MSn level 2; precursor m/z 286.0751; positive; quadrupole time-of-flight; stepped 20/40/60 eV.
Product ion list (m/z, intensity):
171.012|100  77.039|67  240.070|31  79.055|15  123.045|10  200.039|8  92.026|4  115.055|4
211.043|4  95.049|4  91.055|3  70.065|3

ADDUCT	[M+H]+
FORMULA	C12H15NO5S
SMILES	C=CCN(CC(=O)O)S(=O)(=O)c1ccccc1OC
